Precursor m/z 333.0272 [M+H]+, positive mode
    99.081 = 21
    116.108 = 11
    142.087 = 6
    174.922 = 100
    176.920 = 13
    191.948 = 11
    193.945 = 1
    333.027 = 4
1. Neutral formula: C12H17BrN2O2S
2. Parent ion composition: C12H18BrN2O2S+
3. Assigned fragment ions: 191.948 C5H7BrNS+; 174.922 C5H4BrS+; 142.087 C7H12NO2+; 116.108 C6H14NO+; 99.081 C6H11O+
4. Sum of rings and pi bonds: 5
5. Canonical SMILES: O=C(NCc1cc(Br)cs1)NCC1CCOCC1
6. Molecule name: 3-[(4-bromothiophen-2-yl)methyl]-1-[(oxan-4-yl)methyl]urea
7. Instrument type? Bruker timsTOF Pro 2
8. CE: 20 eV
9. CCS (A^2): 166.1
